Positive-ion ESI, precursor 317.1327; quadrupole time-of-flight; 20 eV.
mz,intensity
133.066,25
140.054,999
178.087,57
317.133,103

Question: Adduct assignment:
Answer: [M+H]+
Question: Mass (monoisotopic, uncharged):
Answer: 316.1245
Question: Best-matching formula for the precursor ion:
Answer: C17H21N2O2S+
Question: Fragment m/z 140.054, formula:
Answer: C7H10NS+
Question: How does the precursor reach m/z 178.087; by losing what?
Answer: C7H9NS
Question: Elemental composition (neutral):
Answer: C17H20N2O2S
Question: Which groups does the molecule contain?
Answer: amide; benzene ring; thiazole
Question: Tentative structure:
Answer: Cc1csc(C(C)(C)NC(=O)Cc2ccc3c(c2)CCO3)n1
